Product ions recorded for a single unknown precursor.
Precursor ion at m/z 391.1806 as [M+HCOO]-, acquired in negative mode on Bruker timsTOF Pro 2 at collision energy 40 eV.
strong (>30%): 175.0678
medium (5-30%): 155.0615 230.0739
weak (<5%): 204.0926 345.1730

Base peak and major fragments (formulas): 230.0739 C12H9FN3O-, 175.0678 C10H8FN2-, 155.0615 C10H7N2-
Neutral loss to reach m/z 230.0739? C7H15NO3
Which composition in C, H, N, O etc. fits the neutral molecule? C18H23FN4O2
Structural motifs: urea, benzene ring, imidazole, aryl fluoride
Structure, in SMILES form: Cc1nccn1-c1ccc(CNC(=O)NC(C)C2CCCO2)cc1F
